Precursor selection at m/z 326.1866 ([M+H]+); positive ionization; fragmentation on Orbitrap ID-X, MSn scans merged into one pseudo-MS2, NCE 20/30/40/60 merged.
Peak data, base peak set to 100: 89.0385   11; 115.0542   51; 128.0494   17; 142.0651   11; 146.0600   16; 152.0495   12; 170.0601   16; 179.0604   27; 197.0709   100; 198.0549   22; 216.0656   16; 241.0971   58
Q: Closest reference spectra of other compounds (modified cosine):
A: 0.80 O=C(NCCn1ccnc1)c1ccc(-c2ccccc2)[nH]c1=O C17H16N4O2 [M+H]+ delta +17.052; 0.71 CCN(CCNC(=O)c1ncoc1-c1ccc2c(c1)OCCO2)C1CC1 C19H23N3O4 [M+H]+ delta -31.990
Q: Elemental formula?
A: C19H23N3O2
Q: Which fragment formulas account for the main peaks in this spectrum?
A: 241.0971 C14H13N2O2+; 198.0549 C12H8NO2+; 197.0709 C12H9N2O+; 179.0604 C12H7N2+; 170.0601 C11H8NO+
Q: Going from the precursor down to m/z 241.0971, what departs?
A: C5H11N
Q: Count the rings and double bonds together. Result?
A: 10
Q: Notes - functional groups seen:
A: amide, tertiary amine, benzene ring, pyridine
Q: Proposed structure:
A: CCN(CCNC(=O)c1ccc(-c2ccccc2)[nH]c1=O)C1CC1
